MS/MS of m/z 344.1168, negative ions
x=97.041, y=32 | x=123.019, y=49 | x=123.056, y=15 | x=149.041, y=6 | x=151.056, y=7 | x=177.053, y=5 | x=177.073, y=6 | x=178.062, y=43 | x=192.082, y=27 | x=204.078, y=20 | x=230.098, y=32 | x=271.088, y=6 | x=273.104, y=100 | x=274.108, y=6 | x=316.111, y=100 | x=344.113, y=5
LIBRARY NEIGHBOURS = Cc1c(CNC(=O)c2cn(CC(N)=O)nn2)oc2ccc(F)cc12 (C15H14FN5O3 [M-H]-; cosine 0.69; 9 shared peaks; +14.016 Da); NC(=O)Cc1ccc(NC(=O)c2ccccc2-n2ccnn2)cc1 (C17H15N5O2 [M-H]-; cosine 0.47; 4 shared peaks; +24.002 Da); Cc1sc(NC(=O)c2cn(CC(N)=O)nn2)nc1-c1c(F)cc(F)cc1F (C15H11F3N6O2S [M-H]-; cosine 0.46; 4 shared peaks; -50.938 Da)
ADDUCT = [M-H]-
CANDIDATE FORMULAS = C17H20N3O3P (-0.4 ppm), C16H16FN5O3 (+1.0 ppm), C12H25Cl2N3O4 (+5.4 ppm); 62 CHNOPSFCl formulas within 10 ppm
FORMULA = C16H16FN5O3
SMILES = Cc1c(C(C)NC(=O)c2cn(CC(N)=O)nn2)oc2ccc(F)cc12
INSTRUMENT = Bruker timsTOF Pro 2
COLLISION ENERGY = 20 eV
CCS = 194.1
